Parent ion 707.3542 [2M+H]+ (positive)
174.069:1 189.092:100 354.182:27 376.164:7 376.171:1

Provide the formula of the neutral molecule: C20H23N3O3. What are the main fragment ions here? 354.182 C20H24N3O3+, 189.092 C12H13O2+. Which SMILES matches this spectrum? Cn1cc(C2CC2C(=O)NC(c2ccc3c(c2)OCCO3)C2CC2)cn1. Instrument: Bruker timsTOF Pro 2. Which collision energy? 40 eV. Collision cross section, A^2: 270.8.
